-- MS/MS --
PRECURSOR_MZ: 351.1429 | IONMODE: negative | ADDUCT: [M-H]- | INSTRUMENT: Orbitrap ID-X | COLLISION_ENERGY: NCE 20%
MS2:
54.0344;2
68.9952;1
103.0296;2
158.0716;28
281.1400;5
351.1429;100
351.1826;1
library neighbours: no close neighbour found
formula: C17H19F3N4O
fragments: 281.1400 C16H17N4O-, 158.0716 C9H8N3-
smiles: Cn1nc(-c2cccnc2)cc1C(=O)NC1(C(F)(F)F)CCCCC1
